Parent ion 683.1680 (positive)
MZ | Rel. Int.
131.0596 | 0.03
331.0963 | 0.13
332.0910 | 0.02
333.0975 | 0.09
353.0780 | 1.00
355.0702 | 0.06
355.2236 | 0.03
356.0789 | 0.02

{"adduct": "[2M+Na]+", "formula": "C16H15ClN4O2", "precursor_ion": "C32H30Cl2N8NaO4+", "groups": "amide; benzene ring; aryl chloride", "smiles": "NC(=O)c1nccnc1C(=O)NCC1(c2ccccc2Cl)CC1", "instrument": "Bruker timsTOF Pro 2", "collision_energy": "20 eV", "ccs": "246.6"}
